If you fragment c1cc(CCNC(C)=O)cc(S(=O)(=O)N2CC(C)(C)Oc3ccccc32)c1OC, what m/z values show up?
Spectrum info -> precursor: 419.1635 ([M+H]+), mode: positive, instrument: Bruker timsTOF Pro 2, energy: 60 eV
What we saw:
-----
- 80.050 : 6 = C5H6N+
- 93.034 : 2 = C6H5O+
- 103.055 : 2 = C8H7+
- 106.029 : 2 = C6H4NO+
- 108.045 : 39 = C6H6NO+
- 120.045 : 100 = C7H6NO+
- 122.061 : 6 = C7H8NO+
- 131.049 : 6 = C9H7O+
- 134.097 : 2 = C9H12N+
- 146.060 : 3 = C9H8NO+
- 147.068 : 3 = C9H9NO+
- 148.076 : 28 = C9H10NO+
- 162.092 : 11 = C10H12NO+
- 163.100 : 63 = C10H13NO+
- 238.087 : 3
-----
